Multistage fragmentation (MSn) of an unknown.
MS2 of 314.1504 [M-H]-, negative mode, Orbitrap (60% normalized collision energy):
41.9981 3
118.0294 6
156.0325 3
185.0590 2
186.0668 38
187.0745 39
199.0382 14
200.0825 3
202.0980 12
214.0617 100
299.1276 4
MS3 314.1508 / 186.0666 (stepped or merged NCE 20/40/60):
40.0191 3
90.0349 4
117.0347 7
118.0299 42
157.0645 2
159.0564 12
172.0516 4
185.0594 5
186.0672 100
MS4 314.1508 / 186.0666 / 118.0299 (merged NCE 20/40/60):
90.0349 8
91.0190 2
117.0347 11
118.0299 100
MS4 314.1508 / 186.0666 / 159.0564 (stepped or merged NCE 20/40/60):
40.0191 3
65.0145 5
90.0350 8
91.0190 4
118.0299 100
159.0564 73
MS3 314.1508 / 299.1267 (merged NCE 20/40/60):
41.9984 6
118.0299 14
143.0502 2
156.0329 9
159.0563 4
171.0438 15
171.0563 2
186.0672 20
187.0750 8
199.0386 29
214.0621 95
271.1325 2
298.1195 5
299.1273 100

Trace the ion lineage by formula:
C17H20N3O3-, minus C7H12O2 gives C10H8N3O-, minus CHN gives C9H7N2O-
C17H20N3O3-, minus CH3 gives C16H17N3O3-
Question: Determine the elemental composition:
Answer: C17H21N3O3
Question: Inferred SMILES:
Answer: COc1cccc(-c2cc(NC(=O)C3CCOCC3)n(C)n2)c1
